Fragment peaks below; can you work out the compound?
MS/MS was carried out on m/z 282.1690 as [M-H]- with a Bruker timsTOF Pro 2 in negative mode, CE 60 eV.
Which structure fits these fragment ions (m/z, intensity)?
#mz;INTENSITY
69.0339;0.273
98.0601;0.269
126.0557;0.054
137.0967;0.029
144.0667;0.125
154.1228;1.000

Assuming [M-H]-, subtracting the adduct gives 282.1690 + 1.0073 = 283.1763 Da for the neutral.
Exam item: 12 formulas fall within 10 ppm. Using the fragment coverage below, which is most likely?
C8H22FN7O3 -1.9 ppm, 97%
C11H21N7O2 +2.1 ppm, 93%
C9H26N5O3P -3.7 ppm, 95%
C13H27F2NOS -6.6 ppm, 95%
C15H25NO4 -7.4 ppm, 100%
Formula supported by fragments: C15H25NO4, -7.4 ppm, RDBE 4.
Taking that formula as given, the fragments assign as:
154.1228 C9H16NO-, loss of C6H8O3
144.0667 C6H10NO3-, loss of C9H14O
126.0557 C6H8NO2-, loss of C9H16O2
98.0601 C5H8NO-, loss of C10H16O3
69.0339 C4H5O-, loss of C11H19NO3
The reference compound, O=C(CC1CCCCCC1)N1CCC(O)(C(=O)O)CC1, has the formula C15H25NO4.
